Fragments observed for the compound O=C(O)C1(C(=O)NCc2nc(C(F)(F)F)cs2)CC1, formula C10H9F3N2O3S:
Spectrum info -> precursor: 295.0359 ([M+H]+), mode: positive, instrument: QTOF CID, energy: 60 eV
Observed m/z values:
- +++ [above 30% of base peak]: 122.0217 165.9941
- ++ [5-30%]: 95.0130 [C5H3O2+] 96.0059 125.9745 133.9881 167.9891
- + [below 5%]: 68.9947 [CF3+] 106.9766 113.0234 [C5H5O3+] 153.9939
